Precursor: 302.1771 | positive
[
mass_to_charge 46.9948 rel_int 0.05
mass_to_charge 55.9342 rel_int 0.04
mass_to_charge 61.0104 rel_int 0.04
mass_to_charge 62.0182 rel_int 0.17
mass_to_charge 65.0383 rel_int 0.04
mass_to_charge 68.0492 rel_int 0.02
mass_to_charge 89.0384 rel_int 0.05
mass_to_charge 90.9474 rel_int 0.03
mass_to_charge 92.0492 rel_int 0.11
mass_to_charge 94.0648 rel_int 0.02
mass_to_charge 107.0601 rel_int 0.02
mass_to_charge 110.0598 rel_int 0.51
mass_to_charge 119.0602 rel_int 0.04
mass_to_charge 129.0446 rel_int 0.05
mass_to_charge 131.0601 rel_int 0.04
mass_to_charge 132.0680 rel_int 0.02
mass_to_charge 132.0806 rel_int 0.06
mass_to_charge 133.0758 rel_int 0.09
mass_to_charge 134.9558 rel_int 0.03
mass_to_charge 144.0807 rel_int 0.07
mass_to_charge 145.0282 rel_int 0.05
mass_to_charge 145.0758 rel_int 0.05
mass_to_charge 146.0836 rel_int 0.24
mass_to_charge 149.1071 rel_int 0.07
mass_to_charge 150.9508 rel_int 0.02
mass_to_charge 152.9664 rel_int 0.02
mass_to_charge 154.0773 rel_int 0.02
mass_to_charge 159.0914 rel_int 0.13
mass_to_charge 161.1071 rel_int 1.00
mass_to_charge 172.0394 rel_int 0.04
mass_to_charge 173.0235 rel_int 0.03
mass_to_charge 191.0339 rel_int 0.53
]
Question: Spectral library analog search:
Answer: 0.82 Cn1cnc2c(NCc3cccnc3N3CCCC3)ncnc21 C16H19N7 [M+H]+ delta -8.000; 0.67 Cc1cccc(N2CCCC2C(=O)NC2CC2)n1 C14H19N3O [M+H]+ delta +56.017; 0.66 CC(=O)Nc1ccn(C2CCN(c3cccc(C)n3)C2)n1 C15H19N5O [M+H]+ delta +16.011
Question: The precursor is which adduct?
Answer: [M+H]+
Question: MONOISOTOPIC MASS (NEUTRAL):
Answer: 301.1703
Question: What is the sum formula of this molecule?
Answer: C16H20FN5
Question: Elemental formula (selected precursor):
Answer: C16H21FN5+
Question: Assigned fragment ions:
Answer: 161.1071 C10H13N2+, 159.0914 C10H11N2+, 92.0492 C6H6N+
Question: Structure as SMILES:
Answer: CCc1ncnc(NCc2cccnc2N2CCCC2)c1F
Question: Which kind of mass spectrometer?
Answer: Orbitrap ID-X
Question: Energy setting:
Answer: NCE 60%
